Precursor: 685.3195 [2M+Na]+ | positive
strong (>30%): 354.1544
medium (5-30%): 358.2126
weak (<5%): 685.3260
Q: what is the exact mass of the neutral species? 331.1644. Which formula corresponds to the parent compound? C16H21N5O3. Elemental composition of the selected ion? C32H42N10NaO6+. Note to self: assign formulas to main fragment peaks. 354.1544 C16H21N5NaO3+. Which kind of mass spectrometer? Bruker timsTOF Pro 2. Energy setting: 20 eV. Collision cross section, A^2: 260.4.
